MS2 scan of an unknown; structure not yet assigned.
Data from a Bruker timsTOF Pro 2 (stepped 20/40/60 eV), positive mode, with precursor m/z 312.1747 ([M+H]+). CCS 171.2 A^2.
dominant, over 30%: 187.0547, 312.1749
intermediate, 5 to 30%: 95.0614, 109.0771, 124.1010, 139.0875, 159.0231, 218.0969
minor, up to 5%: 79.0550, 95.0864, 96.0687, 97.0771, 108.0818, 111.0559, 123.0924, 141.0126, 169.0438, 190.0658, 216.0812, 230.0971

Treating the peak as [M+H]+ leaves a neutral of 312.1747 - 1.0073 = 311.1674 Da.
Note: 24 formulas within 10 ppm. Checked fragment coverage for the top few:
C13H19F2N7 +1.4 ppm, 97%
C15H25N3O2S +2.2 ppm, 100%
C13H27FNO4P +4.0 ppm, 83%
C8H22FN9OS +7.1 ppm, 94%
Looks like C15H25N3O2S is the answer: fragments fit, +2.2 ppm, RDBE 5.
Peak-by-peak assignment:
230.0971 C9H16N3O2S+, loss of C6H10
218.0969 C8H16N3O2S+, loss of C7H10
124.1010 C7H12N2+, loss of C8H14NO2S
109.0771 C6H9N2+, loss of C9H17NO2S
97.0771 C5H9N2+, loss of C10H17NO2S
96.0687 C5H8N2+, loss of C10H18NO2S
95.0614 C5H7N2+, loss of C10H19NO2S
The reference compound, CCn1nc(C)c(S(=O)(=O)N(C)C(C2CC2)C2CC2)c1C, has the formula C15H25N3O2S.
